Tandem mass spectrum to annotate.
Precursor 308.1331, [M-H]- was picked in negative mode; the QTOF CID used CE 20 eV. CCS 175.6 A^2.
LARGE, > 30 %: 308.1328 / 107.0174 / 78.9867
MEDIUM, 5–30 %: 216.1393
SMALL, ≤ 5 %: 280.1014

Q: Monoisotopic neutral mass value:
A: 309.1399
Q: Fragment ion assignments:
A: 216.1393 C14H18NO-, 107.0174 C3H7O2S-, 78.9867 CH3O2S-
Q: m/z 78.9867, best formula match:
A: CH3O2S-
Q: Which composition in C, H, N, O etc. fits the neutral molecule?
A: C16H23NO3S
Q: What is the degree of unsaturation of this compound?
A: 6
Q: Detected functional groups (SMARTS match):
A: amide, benzene ring
Q: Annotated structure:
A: CCS(=O)(=O)CC(=O)NC(c1ccccc1)C1CCCC1
